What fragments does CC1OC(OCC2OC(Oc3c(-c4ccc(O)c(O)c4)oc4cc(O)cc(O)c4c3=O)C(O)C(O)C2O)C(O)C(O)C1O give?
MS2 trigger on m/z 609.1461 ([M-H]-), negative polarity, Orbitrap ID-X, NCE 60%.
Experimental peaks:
107.014 4
121.030 3
151.003 20
163.003 4
169.014 2
178.998 7
227.034 4
243.029 15
245.044 2
254.021 5
255.029 48
271.024 100
272.031 4
299.019 2
300.026 63
301.034 8
